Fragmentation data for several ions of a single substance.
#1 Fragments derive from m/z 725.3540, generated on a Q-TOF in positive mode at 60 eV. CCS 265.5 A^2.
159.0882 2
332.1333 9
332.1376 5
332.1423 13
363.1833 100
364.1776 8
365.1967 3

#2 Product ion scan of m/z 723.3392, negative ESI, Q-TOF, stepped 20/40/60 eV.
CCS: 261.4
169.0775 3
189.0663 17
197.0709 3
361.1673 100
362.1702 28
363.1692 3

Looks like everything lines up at 362.1734 from 725.3540 as [2M+H]+; 362.1732 from 723.3392 as [2M-H]- neutral.
FORMULA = C21H22N4O2
FRAGMENTS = from the [2M+H]+ precursor, 363.1833 C21H23N4O2+; 332.1376 C20H18N3O2+
SMILES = C(=O)(NC)c1cccc(NC(=O)Cn2c(C3CC3)nc3ccccc32)c1C
